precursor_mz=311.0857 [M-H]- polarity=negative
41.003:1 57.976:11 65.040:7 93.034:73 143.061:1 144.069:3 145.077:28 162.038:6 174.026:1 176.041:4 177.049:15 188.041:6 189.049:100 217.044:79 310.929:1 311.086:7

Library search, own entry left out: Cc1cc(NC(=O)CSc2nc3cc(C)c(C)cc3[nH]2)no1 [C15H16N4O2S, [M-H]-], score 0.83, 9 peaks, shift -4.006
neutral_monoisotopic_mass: 312.0932
Elemental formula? C17H16N2O2S
State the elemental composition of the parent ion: C17H15N2O2S-
Major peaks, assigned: 217.044 C11H9N2OS-, 189.049 C10H9N2S-, 188.041 C10H8N2S-, 177.049 C9H9N2S-, 162.038 C9H8NS-, 145.077 C9H9N2-, 93.034 C6H5O-, 65.040 C5H5-
If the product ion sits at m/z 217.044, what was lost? C6H6O
What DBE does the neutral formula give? 11
Predicted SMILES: Cc1cc2nc(SCC(=O)c3ccc(O)cc3)[nH]c2cc1C
Instrument: Orbitrap ID-X, MSn scans merged into one pseudo-MS2
Which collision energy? merged NCE 20/30/40/60
